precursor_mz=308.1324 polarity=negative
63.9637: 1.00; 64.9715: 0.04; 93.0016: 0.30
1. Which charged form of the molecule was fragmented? [M-H]-
2. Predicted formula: C16H23NO3S
3. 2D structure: CCCS(=O)(=O)C(C)C(=O)NCC1(c2ccccc2)CC1
4. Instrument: Bruker timsTOF Pro 2
5. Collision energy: 60 eV
6. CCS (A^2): 175.3
